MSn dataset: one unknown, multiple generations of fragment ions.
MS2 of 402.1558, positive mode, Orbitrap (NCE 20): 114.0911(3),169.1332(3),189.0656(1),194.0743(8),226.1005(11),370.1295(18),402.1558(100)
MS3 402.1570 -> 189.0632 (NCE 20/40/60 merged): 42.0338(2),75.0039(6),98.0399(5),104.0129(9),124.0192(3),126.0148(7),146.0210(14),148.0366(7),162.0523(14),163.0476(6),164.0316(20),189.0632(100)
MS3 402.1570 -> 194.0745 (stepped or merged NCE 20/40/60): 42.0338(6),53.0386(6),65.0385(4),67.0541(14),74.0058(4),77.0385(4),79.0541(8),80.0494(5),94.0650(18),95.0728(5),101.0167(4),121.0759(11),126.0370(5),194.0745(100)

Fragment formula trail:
C17H23F3N5OS+ -(C9H15N3OS)-> C8H8F3N2+
C17H23F3N5OS+ -(C8H11F3N2O)-> C9H12N3S+
1. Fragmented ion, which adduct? [M+H]+
2. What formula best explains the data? C17H22F3N5OS
3. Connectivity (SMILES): COCc1nsc(N2CCC(CN(C)c3cc(C(F)(F)F)ccn3)CC2)n1
